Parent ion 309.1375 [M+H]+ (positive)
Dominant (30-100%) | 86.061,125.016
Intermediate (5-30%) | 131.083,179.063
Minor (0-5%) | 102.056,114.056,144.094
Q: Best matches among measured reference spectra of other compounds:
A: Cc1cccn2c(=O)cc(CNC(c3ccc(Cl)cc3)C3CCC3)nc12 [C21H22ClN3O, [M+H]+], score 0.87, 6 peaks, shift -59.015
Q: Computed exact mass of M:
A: 308.1292
Q: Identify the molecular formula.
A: C16H21ClN2O2
Q: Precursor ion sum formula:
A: C16H22ClN2O2+
Q: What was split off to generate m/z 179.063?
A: C5H10N2O2
Q: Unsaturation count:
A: 7
Q: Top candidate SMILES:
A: O=C(NC1(c2ccc(Cl)cc2)CCCC1)C1CNCCO1
Q: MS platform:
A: Bruker timsTOF Pro 2
Q: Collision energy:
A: 40 eV
